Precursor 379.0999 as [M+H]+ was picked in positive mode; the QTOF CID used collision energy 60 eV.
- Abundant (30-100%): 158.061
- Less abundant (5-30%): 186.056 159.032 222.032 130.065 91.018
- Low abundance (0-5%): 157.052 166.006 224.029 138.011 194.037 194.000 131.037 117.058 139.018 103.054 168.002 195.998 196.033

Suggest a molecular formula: C17H19ClN4O2S. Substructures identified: amide; lactam; benzene ring; aryl chloride. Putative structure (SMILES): CCCCc1nnc(NC(=O)c2ccc(Cl)c(N3CCCC3=O)c2)s1. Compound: N-(5-butyl-1,3,4-thiadiazol-2-yl)-4-chloro-3-(2-oxopyrrolidin-1-yl)benzamide.
